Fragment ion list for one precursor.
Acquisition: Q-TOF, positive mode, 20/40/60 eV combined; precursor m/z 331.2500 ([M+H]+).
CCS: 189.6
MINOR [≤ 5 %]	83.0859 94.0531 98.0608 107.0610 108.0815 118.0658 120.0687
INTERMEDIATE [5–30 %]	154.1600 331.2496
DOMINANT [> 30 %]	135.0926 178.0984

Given [M+H]+, one obtains M = 331.2500 - 1.0073 = 330.2427 Da.
Mass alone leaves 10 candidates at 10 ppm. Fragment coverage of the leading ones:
C16H31FN4O2 -1.2 ppm, 11%
C19H30N4O +2.3 ppm, 100%
C17H35N2O2P -2.7 ppm, 11%
C12H27FN10 +7.0 ppm, 58%
C16H34N4OS -7.9 ppm, 11%
m/z 178.0984 unexplained by C12H27FN10; explained by C19H30N4O as C9H12N3O+.
Consensus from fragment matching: C19H30N4O (+2.3 ppm error, RDBE 7).
Peak-by-peak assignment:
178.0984 C9H12N3O+, loss of C10H19N
154.1600 C10H20N+, loss of C9H11N3O
135.0926 C8H11N2+, loss of C11H20N2O
Each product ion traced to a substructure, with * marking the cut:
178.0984 *C(=O)NCc1cn2c(n1)CCCC2
154.1600 *N(CC1CC1)C1CCCCC1
135.0926 *Cc1cn2c(n1)CCCC2
In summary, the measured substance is O=C(NCc1cn2c(n1)CCCC2)N(CC1CC1)C1CCCCC1, of composition C19H30N4O.
